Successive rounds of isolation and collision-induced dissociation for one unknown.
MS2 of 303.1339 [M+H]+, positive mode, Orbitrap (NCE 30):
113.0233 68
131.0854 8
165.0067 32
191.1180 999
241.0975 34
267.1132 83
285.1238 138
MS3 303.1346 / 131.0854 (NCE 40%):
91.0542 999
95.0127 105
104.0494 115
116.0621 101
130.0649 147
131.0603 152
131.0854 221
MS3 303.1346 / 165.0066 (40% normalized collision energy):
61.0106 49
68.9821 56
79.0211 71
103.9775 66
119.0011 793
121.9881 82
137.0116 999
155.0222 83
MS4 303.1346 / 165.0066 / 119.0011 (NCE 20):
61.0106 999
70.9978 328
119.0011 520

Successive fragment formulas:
C16H19N2O4+, minus C6H8N2O4 gives C10H11+
Give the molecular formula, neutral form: C16H18N2O4. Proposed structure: O=C1CCCCN1c1cccc(NC(=O)C2(C(=O)O)CC2)c1.
